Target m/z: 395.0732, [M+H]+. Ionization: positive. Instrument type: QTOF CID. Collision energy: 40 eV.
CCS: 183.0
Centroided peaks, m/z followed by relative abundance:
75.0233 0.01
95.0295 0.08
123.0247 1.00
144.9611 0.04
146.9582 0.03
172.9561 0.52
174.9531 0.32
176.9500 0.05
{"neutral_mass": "394.0651", "precursor_ion": "C19H18Cl2FN2O2+", "fragments": "172.9561 C7H3Cl2O+; 123.0247 C7H4FO+; 95.0295 C6H4F+", "formula": "C19H17Cl2FN2O2", "rdbe": "11", "groups": "amide; benzene ring; aryl fluoride; aryl chloride", "smiles": "O=C(c1ccccc1F)N1CCCN(C(=O)c2cccc(Cl)c2Cl)CC1"}
